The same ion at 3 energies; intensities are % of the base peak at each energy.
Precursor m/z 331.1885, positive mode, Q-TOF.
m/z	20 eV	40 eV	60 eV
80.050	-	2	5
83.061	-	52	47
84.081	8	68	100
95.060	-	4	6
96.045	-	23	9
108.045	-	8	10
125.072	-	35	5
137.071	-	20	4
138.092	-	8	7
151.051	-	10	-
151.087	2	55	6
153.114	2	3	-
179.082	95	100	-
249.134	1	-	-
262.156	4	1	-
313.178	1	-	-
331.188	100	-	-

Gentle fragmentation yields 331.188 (C16H23N6O2+) as the main ion, while stronger fragmentation makes 84.081 (C5H10N+) the main ion.
1. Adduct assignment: [M+H]+
2. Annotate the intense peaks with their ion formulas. 179.082 C9H11N2O2+; 151.087 C8H11N2O+; 137.071 C7H9N2O+; 125.072 C6H9N2O+; 96.045 C5H6NO+; 84.081 C5H10N+; 83.061 C4H7N2+
3. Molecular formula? C16H22N6O2
4. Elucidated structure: O=C(CCCc1nc(C2CC2)no1)N1CCCC(n2cncn2)C1
